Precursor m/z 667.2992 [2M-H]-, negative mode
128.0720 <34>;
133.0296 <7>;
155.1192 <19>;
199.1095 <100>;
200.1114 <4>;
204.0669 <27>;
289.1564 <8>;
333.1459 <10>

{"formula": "C17H22N2O5", "fragments": "333.1459 C17H21N2O5-, 204.0669 C11H10NO3-, 199.1095 C9H15N2O3-, 155.1192 C8H15N2O-, 128.0720 C6H10NO2-", "rdbe": "8", "smiles": "CN(CC(=O)N1CCCC(C(=O)O)C1)C(=O)Cc1ccc(O)cc1", "instrument": "Bruker timsTOF Pro 2", "collision_energy": "60 eV", "ccs": "249.6"}
